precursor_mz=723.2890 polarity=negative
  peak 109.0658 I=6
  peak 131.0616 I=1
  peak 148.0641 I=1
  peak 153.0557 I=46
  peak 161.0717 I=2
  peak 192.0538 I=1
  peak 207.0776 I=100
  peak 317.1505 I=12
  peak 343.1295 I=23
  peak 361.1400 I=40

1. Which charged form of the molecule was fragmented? [2M-H]-
2. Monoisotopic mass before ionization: 362.1478
3. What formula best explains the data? C18H22N2O6
4. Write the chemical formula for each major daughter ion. 361.1400 C18H21N2O6-; 343.1295 C18H19N2O5-; 317.1505 C17H21N2O4-; 207.0776 C10H11N2O3-; 153.0557 C8H9O3-; 109.0658 C7H9O-
5. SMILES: O=C(CC1(C(=O)O)CCCC1)Nc1ccc(N2CCOC2=O)c(OC)c1
6. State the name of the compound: 1-({[3-methoxy-4-(2-oxo-1,3-oxazolidin-3-yl)phenyl]carbamoyl}methyl)cyclopentane-1-carboxylic acid
7. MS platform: Bruker timsTOF Pro 2
8. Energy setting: 60 eV
9. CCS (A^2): 258.9
